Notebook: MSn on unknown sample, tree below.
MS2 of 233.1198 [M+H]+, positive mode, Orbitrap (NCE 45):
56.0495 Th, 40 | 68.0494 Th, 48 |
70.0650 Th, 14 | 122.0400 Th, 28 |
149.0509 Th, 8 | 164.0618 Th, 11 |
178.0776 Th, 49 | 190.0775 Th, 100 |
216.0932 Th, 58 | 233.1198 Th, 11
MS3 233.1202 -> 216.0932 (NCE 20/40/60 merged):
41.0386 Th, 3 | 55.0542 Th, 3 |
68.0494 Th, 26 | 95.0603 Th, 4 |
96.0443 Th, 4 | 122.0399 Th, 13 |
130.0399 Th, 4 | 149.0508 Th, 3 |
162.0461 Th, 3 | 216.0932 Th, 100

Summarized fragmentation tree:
C12H14FN4+ -(H3N)-> C12H11FN3+
{"formula": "C12H13FN4", "smiles": "NC1CCc2nnc(-c3ccccc3F)n2C1"}
